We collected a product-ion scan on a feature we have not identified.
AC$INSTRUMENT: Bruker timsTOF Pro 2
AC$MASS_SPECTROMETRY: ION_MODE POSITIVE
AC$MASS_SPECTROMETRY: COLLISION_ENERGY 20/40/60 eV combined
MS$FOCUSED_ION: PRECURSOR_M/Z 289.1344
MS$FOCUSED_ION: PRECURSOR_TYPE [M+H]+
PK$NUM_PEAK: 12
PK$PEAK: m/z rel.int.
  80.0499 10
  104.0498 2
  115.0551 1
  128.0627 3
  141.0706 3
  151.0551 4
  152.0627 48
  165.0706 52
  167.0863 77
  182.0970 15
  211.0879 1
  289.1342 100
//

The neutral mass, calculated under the [M+H]+ assumption, is 289.1344 - 1.0073 = 288.1271 Da.
Formula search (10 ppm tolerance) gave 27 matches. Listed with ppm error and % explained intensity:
C16H17FN2O2 -1.0 ppm, 100%
C19H16N2O +3.0 ppm, 100%
C9H14F2N8O +4.4 ppm, 100%
C16H20N2OS -8.7 ppm, 100%
The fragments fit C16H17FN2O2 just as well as C19H16N2O, but the true formula is C19H16N2O (+3.0 ppm, RDBE 13).
Taking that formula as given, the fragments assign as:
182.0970 C13H12N+, loss of C6H5NO
167.0863 C13H11+, loss of C6H6N2O
165.0706 C13H9+, loss of C6H8N2O
80.0499 C5H6N+, loss of C14H11NO
Substructures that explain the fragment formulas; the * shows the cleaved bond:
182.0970 *NC(c1ccccc1)c1ccccc1
167.0863 *C(c1ccccc1)c1ccccc1
165.0706 *C(c1ccccc1)c1ccccc1
80.0499 *c1ccncc1
This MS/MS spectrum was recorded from O=C(NC(c1ccccc1)c1ccccc1)c1ccncc1, which has the formula C19H16N2O.
